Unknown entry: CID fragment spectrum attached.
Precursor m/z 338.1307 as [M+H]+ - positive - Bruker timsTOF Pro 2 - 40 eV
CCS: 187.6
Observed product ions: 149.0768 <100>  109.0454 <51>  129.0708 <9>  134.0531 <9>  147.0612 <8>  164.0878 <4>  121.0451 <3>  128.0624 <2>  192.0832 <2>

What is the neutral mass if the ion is [M+H]+? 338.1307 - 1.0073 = 337.1234 Da.
Formula: C19H16FN3O2, +2.3 ppm, RDBE 13 (one of 63 candidates at 10 ppm).
Main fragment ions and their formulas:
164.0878 C10H11FN+, loss of C9H6N2O2
149.0768 C10H10F+, loss of C9H7N3O2
147.0612 C10H8F+, loss of C9H9N3O2
134.0531 C9H7F+, loss of C10H10N3O2
109.0454 C7H6F+, loss of C12H11N3O2; fluorobenzyl
Structural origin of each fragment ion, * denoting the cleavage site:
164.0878 *N1CCC(c2cccc(F)c2)C1
149.0768 *CCC(C*)c1cccc(F)c1
147.0612 *CCC(C*)c1cccc(F)c1
109.0454 *C(*)c1cccc(F)c1
Verdict: N#Cc1ccc(NC(=O)C(=O)N2CCC(c3cccc(F)c3)C2)cc1 (formula C19H16FN3O2).
